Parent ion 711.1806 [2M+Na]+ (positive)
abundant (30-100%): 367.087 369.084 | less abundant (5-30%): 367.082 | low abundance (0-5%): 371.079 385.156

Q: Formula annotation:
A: C15H21ClN2O3S
Q: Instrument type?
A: Bruker timsTOF Pro 2
Q: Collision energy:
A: 40 eV
Q: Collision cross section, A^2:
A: 242.1
